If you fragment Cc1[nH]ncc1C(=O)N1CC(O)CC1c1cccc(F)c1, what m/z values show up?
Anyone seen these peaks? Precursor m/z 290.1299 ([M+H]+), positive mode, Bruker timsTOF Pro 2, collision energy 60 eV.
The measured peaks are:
small peaks (0-5%): 127.0551	147.0610 [C10H8F+]
mid-size peaks (5-30%): 82.0290 [C4H4NO+]	146.0534 [C10H7F+]
big peaks (30-100%): 109.0403
CCS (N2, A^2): 165.9
